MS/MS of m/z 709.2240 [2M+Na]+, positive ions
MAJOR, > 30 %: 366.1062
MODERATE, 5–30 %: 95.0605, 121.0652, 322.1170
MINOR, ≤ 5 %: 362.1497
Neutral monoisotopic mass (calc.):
343.1168
Proposed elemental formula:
C17H17N3O5
Fragment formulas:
366.1062 C17H17N3NaO5+, 322.1170 C16H17N3NaO3+, 121.0652 C8H9O+, 95.0605 C5H7N2+
Annotated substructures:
ester; methoxy; benzene ring; pyrazole
Inferred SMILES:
COc1ccc(OC)c(-c2cc(C(=O)OCc3cnn(C)c3)no2)c1
Known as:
(1-methyl-1H-pyrazol-4-yl)methyl 5-(2,5-dimethoxyphenyl)-1,2-oxazole-3-carboxylate
Which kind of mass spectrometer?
Bruker timsTOF Pro 2
Energy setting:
stepped 20/40/60 eV
CCS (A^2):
273.1
